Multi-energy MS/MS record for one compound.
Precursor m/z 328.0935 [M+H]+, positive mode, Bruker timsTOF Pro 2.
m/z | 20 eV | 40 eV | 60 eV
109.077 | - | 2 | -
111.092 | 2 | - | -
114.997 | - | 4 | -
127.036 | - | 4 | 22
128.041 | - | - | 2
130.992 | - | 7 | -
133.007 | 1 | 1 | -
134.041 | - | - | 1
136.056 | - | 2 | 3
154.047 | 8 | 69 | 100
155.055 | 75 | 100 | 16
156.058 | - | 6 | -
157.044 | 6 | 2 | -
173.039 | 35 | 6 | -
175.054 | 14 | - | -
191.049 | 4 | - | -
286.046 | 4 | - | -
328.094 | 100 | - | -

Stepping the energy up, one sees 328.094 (C14H16F2N3O2S+) lose its lead to 154.047 (C8H6F2N+).
- Chemical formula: C14H15F2N3O2S
- Structure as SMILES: CC(C)n1cnc(S(=O)(=O)N2CCc3c(F)cc(F)cc32)c1
- Title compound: 4,6-difluoro-1-{[1-(propan-2-yl)-1H-imidazol-4-yl]sulfonyl}-2,3-dihydro-1H-indole
